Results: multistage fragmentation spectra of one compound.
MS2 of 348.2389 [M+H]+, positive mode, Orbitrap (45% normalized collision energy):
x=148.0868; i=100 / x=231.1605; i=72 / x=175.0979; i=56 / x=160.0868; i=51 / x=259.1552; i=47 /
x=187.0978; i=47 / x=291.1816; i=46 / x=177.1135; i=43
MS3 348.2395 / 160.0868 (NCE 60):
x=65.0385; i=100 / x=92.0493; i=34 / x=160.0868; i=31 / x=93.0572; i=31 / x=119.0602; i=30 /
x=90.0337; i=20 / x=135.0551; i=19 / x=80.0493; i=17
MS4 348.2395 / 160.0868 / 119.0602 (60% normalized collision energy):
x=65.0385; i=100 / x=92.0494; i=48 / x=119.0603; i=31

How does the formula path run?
C18H30N5O2+, minus C9H20N2O2 gives C9H10N3+, minus C2H3N gives C7H7N2+
1. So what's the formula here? C18H29N5O2
2. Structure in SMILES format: CCC(C)(OC)C(=O)N1CCc2nc(N3CCN(C)CC3)ncc2C1
